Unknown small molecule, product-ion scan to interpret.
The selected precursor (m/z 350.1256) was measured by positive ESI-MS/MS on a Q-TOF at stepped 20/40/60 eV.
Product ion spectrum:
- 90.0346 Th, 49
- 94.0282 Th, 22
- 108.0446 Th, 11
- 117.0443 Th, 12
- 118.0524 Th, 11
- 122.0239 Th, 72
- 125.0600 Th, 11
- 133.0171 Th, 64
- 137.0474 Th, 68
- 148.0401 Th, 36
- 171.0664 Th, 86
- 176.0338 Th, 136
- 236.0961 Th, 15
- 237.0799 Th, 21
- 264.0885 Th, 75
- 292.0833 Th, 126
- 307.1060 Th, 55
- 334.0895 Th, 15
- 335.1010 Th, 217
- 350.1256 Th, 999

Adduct [M+H]+ -> M = 350.1256 - 1.0073 = 349.1183 Da
Exam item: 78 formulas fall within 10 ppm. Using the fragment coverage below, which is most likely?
C18H15N5O3 +2.4 ppm, 100%
C14H19F3N3O2P +4.7 ppm, 100%
C13H16ClN9O +4.8 ppm, 100%
Fragment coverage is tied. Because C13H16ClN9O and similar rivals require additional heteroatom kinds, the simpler C18H15N5O3 is chosen (+2.4 ppm; RDBE 14).
Main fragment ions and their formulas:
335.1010 C17H13N5O3+, loss of a methyl radical (CH3)
292.0833 C15H10N5O2+, loss of C3H6O
176.0338 C9H6NO3+, loss of C9H10N4
These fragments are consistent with 6,8-dimethoxy-4-[4-(1H-1,2,4-triazol-1-yl)phenoxy]quinazoline, C18H15N5O3 (COc1cc(OC)c2ncnc(Oc3ccc(-n4cncn4)cc3)c2c1).
Caveat: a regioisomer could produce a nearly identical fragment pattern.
